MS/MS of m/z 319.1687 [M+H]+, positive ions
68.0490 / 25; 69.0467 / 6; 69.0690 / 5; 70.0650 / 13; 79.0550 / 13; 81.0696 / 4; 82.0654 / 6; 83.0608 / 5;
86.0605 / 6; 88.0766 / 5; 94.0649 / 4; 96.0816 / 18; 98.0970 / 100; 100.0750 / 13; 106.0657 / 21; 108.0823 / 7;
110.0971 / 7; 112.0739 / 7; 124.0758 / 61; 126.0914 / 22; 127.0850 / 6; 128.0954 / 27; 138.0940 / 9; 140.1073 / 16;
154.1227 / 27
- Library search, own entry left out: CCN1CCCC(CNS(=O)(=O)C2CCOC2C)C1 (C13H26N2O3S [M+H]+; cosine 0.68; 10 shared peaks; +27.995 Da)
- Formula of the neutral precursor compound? C14H26N2O4S
- Proposed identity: 1-[3-ethyl-4-(morpholin-4-yl)pyrrolidin-1-yl]-2-methanesulfonylpropan-1-one
- What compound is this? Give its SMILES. CCC1CN(C(=O)C(C)S(C)(=O)=O)CC1N1CCOCC1
- Instrument: Bruker timsTOF Pro 2
- Collision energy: 60 eV
- CCS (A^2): 167.7
